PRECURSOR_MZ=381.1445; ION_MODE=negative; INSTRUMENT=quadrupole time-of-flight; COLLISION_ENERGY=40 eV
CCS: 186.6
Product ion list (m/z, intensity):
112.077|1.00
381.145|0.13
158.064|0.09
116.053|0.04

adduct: [M-H]-
formula: C22H23FN2OS
smiles: O=C(CCc1c(-c2ccccc2)[nH]c2ccc(F)cc12)NC1CCSCC1
